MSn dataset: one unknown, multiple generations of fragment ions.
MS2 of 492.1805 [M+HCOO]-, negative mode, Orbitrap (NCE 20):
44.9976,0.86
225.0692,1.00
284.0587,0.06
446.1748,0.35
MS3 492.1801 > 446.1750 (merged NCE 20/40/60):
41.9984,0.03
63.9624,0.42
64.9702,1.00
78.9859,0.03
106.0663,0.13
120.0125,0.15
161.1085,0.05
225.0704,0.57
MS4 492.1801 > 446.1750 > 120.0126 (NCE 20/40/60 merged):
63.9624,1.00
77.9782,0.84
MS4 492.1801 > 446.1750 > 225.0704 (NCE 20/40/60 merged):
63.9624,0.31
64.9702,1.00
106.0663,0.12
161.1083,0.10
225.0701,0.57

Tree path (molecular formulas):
C23H30N3O7S- -(CH2O2)-> C22H28N3O5S- -(C19H22N2O3)-> C3H6NO2S-
C23H30N3O7S- -(CH2O2)-> C22H28N3O5S- -(C12H15NO3)-> C10H13N2O2S-
{"formula": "C22H29N3O5S", "smiles": "c1(N2CCN(S(=O)(=O)CCNC(=O)Cc3ccc(OC)c(OC)c3)CC2)ccccc1"}
